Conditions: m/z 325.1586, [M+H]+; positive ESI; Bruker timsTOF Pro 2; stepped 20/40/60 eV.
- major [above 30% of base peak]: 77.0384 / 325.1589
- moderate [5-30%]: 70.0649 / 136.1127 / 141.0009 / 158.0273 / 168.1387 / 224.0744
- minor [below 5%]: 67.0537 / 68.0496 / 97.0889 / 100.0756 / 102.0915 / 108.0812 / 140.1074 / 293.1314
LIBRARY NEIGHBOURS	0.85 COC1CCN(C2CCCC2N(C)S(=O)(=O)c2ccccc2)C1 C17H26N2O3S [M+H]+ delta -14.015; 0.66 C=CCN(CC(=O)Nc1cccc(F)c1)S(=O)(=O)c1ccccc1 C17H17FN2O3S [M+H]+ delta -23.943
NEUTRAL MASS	324.1508
CANDIDATE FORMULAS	C9H24N8OS2 (-0.4 ppm), C16H24N2O3S (+1.7 ppm), C17H17FN6 (+4.5 ppm), C10H25N6O2PS (+4.9 ppm), C15H27Cl2FN2 (-6.8 ppm); 39 CHNOPSFCl formulas within 10 ppm
FORMULA	C16H24N2O3S
FRAGMENTS	224.0744 C11H14NO2S+, 168.1387 C10H18NO+, 158.0273 C6H8NO2S+, 141.0009 C6H5O2S+, 136.1127 C9H14N+, 102.0915 C5H12NO+, 77.0384 C6H5+, 70.0649 C4H8N+
NAME	N-[(1R,2S)-2-(3-methoxypyrrolidin-1-yl)cyclopentyl]benzenesulfonamide
SMILES	c1(S(=O)(=O)NC2CCCC2N2CCC(OC)C2)ccccc1
